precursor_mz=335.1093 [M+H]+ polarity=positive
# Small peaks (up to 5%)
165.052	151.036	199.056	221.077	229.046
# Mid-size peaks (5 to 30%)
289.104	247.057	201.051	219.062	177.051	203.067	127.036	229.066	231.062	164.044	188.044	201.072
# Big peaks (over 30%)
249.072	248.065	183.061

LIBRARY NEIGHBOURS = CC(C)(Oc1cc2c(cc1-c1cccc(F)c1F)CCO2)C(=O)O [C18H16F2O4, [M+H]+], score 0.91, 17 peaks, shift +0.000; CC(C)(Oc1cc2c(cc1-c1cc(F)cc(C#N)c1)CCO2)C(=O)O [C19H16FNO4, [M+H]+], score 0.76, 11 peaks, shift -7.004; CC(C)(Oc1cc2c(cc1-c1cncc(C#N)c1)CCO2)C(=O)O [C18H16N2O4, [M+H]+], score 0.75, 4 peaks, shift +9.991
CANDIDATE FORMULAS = C18H16F2O4 (+1.1 ppm), C10H23O10P (-2.6 ppm), C11H21F3N2O2S2 (+7.1 ppm); 86 CHNOPSFCl formulas within 10 ppm
FORMULA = C18H16F2O4
FRAGMENTS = 289.104 C17H15F2O2+, 249.072 C14H11F2O2+, 248.065 C14H10F2O2+, 247.057 C14H9F2O2+, 219.062 C13H9F2O+, 201.051 C13H7F2+, 183.061 C13H8F+, 177.051 C11H7F2+
GROUPS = carboxylic acid, benzene ring, aryl fluoride
SMILES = CC(C)(Oc1cc2c(cc1-c1ccc(F)c(F)c1)CCO2)C(=O)O
INSTRUMENT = Bruker timsTOF Pro 2
COLLISION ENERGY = stepped 20/40/60 eV
CCS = 173.8
